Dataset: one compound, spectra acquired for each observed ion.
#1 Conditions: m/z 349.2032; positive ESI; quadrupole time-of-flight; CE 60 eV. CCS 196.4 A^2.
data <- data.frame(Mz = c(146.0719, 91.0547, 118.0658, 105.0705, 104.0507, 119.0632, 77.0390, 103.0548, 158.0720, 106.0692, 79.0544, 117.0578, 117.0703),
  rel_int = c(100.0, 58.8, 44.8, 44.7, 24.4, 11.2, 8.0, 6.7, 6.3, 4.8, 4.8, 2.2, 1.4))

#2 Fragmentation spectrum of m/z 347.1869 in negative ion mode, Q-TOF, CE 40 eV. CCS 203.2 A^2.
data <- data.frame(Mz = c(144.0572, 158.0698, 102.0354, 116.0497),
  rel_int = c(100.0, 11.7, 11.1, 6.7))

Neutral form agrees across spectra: 348.1959 from 349.2032 as [M+H]+; 348.1942 from 347.1869 as [M-H]-.
formula	C21H24N4O
fragments	from the [M-H]- precursor, 158.0698 C9H8N3-, 144.0572 C8H6N3-, 116.0497 C8H6N-, 102.0354 C7H4N-
smiles	CC(C)(C)C(NC(=O)Cn1cnc(-c2ccccc2)n1)c1ccccc1
